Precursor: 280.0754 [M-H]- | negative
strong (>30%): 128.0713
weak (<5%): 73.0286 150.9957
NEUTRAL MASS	281.0819
FORMULA	C14H16ClNO3
PRECURSOR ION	C14H15ClNO3-
FRAGMENTS	128.0713 C6H10NO2-
SMILES	C1CC1N(C(=O)Cc1ccc(Cl)cc1)C(C)C(=O)O
INSTRUMENT	Bruker timsTOF Pro 2
COLLISION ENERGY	stepped 20/40/60 eV
CCS	236.6
